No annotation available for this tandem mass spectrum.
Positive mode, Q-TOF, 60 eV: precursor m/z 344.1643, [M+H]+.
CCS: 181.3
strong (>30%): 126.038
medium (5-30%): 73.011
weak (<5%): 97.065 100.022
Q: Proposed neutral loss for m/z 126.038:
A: C9H18N2O4
Q: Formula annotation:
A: C15H25N3O4S
Q: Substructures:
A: alcohol, urea, thiazole
Q: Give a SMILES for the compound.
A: Cc1csc(C(C)NC(=O)NCC2(OCCO)CCOCC2)n1
